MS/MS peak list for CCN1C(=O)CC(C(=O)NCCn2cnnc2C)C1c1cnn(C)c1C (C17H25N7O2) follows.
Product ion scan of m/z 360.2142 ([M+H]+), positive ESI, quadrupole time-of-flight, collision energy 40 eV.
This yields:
'126.0554': 10
'133.0764': 8
'153.1025': 6
'161.0718': 20
'163.0872': 6
'181.0981': 24
'204.1139': 100
'232.1085': 53
CCS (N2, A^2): 183.2
